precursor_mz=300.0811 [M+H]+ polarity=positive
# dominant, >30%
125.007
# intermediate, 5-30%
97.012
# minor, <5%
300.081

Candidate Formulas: C15H13N3O2S (+3.3 ppm), C14H15ClFNO3 (+4.6 ppm), C10H19FNO4PS (-6.1 ppm); 49 CHNOPSFCl formulas within 10 ppm
Formula: C15H13N3O2S
Precursor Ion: C15H14N3O2S+
Fragments: 97.012 C5H5S+
Name: N-{4-[5-(4-methylthiophen-3-yl)-1,2,4-oxadiazol-3-yl]phenyl}acetamide
Smiles: CC(=O)Nc1ccc(-c2noc(-c3cscc3C)n2)cc1
Instrument: Bruker timsTOF Pro 2
Collision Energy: 20/40/60 eV combined
Ccs: 237.1
